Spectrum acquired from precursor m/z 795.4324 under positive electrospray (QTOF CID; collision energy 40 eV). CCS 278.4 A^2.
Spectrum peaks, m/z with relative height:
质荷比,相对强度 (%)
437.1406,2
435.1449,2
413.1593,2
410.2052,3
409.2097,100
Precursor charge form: [2M+Na]+. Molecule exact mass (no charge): 386.2206. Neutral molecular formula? C22H30N2O4. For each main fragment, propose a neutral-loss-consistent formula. 409.2097 C22H30N2NaO4+.
